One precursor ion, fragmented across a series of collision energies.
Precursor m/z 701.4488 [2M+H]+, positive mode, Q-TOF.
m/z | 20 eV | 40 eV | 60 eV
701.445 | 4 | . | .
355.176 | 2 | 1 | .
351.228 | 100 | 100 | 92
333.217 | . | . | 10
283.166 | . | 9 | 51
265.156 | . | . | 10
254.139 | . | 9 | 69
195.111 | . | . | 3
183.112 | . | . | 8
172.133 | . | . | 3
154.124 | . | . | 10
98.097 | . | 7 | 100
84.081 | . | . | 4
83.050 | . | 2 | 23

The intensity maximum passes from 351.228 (C19H31N2O4+) at low energy to 98.097 (C6H12N+) at high energy.
{"fragments": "351.228 C19H31N2O4+; 333.217 C19H29N2O3+; 283.166 C14H23N2O4+; 254.139 C13H20NO4+; 98.097 C6H12N+; 83.050 C5H7O+", "formula": "C19H30N2O4", "smiles": "CC1(C)CN(C(=O)C2CC(=O)N(C3CCCC3)C2)CC2(CCOC2)O1"}
